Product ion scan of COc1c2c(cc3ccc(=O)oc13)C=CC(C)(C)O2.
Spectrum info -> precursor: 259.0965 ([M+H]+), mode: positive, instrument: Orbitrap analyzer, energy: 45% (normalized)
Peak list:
128.062 / 0.086; 143.085 / 0.095; 171.080 / 0.094; 199.075 / 0.070; 201.055 / 0.171; 215.070 / 0.060; 226.062 / 0.084; 227.070 / 0.098; 229.050 / 1.000; 243.065 / 0.609; 244.073 / 0.330; 259.096 / 0.146
